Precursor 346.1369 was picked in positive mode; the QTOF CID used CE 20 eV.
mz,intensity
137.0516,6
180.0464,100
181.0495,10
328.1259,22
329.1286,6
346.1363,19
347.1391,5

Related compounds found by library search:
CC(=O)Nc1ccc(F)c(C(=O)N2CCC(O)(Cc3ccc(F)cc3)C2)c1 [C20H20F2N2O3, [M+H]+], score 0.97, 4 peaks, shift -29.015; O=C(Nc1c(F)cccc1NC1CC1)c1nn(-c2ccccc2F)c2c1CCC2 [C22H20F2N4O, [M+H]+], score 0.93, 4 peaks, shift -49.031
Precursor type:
[M+H]+
MONOISOTOPIC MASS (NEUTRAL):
345.1289
Formulas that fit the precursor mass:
C12H23Cl2F2N5 (-0.7 ppm), C12H25ClFN3O3S (+2.0 ppm), C18H17F2N3O2 (+2.1 ppm), C13H18ClF2N7 (+4.6 ppm); 67 CHNOPSFCl formulas within 10 ppm
Based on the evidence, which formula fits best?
C18H17F2N3O2
Which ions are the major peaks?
328.1259 C18H16F2N3O+, 180.0464 C9H7FNO2+
Connectivity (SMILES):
Fc1ccc(NC(C)=O)cc1C(=O)Nc1ccc(F)cc1NC1CC1
